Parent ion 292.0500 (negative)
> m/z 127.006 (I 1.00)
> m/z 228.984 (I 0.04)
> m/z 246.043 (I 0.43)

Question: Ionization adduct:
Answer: [M+HCOO]-
Question: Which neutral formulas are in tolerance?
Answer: C5H9F4N5S (+1.3 ppm), C9H13NO5S (+1.4 ppm), C12H10ClN3O (+2.3 ppm), C7H15F2NO2S2 (+2.3 ppm), C10H15ClNO2P (-4.4 ppm); 11 CHNOPSFCl formulas within 5 ppm
Question: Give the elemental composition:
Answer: C12H10ClN3O
Question: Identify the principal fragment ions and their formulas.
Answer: 246.043 C12H9ClN3O-; 127.006 C5H4ClN2-
Question: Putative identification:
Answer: Forchlorfenuron
Question: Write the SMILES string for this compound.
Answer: O=C(Nc1ccccc1)Nc1ccnc(Cl)c1
Question: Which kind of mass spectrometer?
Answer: Orbitrap ID-X
Question: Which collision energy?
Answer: NCE 15
